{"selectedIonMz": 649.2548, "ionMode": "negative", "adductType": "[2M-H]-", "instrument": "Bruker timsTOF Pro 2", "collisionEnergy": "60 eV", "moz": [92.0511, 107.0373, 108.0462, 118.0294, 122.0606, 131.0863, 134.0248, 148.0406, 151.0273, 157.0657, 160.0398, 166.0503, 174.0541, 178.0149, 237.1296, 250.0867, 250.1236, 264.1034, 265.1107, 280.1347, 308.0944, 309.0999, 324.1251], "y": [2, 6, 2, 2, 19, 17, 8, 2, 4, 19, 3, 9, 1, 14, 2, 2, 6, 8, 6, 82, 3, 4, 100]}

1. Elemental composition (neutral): C19H19NO4
2. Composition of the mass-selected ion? C38H37N2O8-
3. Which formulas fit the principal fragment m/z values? 324.1251 C19H18NO4-; 280.1347 C18H18NO2-; 122.0606 C7H8NO-
4. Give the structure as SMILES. COc1cc(NC(=O)C2CC2c2cccc(C)c2)ccc1C(=O)O
